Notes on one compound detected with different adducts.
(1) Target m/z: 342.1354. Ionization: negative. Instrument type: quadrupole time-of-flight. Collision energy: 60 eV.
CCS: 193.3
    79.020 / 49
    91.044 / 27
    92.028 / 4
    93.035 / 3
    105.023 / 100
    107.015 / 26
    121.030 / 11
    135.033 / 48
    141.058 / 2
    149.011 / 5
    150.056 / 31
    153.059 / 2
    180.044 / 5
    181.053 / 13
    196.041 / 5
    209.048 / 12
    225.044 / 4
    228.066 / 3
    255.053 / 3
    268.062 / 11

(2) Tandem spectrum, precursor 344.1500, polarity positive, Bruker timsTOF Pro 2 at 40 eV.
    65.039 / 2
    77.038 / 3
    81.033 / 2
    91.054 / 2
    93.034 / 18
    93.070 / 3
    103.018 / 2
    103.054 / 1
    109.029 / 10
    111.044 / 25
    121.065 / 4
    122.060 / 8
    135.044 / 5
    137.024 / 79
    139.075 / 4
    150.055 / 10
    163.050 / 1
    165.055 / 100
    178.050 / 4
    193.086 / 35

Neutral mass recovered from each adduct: 343.1427 from 342.1354 as [M-H]-; 343.1427 from 344.1500 as [M+H]+.
Composition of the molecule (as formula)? C19H21NO5
Major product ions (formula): from the [M-H]- precursor, 150.056 C8H8NO2-; 135.033 C7H5NO2-; 121.030 C7H5O2-; 105.023 C6H3NO-; 91.044 C6H5N-
Compound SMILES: CCOc1ccc(C(=O)Nc2ccc(C(=O)OC)cc2)cc1OCC
